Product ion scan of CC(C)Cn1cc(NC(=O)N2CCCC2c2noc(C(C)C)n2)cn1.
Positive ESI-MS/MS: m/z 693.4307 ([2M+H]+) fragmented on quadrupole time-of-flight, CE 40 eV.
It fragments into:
big peaks (>30%): 182.130 [C9H16N3O+],208.109 [C10H14N3O2+],347.220 [C17H27N6O2+] | mid-size peaks (5-30%): 70.066 [C4H8N+],235.155 [C12H19N4O+] | small peaks (<5%): 166.098 [C8H12N3O+]
Collision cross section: 278.0
